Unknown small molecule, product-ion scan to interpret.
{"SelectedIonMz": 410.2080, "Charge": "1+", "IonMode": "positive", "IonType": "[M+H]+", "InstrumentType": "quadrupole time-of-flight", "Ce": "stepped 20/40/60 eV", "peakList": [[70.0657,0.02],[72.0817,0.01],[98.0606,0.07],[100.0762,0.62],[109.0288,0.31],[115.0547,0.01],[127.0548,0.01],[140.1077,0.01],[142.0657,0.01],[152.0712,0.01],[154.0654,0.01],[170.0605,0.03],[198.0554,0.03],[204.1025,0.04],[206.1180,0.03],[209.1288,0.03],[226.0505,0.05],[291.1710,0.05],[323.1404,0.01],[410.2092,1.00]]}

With [M+H]+ as the ion type, we get M = 410.2080 - 1.0073 = 409.2007.
Note: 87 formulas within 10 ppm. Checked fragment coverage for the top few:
C16H27N9O2S -0.3 ppm, 99%
C23H27N3O4 +1.4 ppm, 99%
C20H28FN3O5 -1.4 ppm, 93%
C18H28ClN7O2 +3.5 ppm, 97%
C17H28N7O3P +3.9 ppm, 96%
Equal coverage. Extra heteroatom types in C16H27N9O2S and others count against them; C23H27N3O4 stands (+1.4 ppm, RDBE 12).
Consistent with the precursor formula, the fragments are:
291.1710 C16H23N2O3+, loss of C7H5NO
226.0505 C13H8NO3+, loss of C10H20N2O
204.1025 C12H14NO2+, loss of C11H14N2O2
198.0554 C12H8NO2+, loss of C11H20N2O2
170.0605 C11H8NO+, loss of C12H20N2O3
109.0288 C6H5O2+, loss of C17H23N3O2
100.0762 C5H10NO+, loss of C18H18N2O3; methylene-morpholinium
98.0606 C5H8NO+, loss of C18H20N2O3
Cleaved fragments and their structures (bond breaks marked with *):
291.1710 *Cc1ccoc1C(=O)N1CCCC(CN2CCOCC2)C1
226.0505 *C(=O)c1occc1COc1cccc(C#N)c1
204.1025 *Cc1ccoc1C(=O)N1CCCC(C*)C1
198.0554 *c1occc1COc1cccc(C#N)c1
Spectrum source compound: N#Cc1cccc(OCc2ccoc2C(=O)N2CCCC(CN3CCOCC3)C2)c1, C23H27N3O4.
